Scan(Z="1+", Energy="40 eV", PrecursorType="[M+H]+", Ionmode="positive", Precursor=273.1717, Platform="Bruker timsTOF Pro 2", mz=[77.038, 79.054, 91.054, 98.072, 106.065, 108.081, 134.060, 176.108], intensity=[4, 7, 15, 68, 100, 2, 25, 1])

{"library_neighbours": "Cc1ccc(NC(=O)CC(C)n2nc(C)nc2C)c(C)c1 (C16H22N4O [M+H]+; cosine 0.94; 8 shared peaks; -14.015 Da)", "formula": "C15H20N4O", "fragments": "134.060 C8H8NO+, 106.065 C7H8N+, 98.072 C4H8N3+, 91.054 C7H7+, 79.054 C6H7+, 77.038 C6H5+", "diagnostic_ions": "77.038 = phenyl", "smiles": "Cc1ccc(NC(=O)CC(C)n2nc(C)nc2C)cc1"}
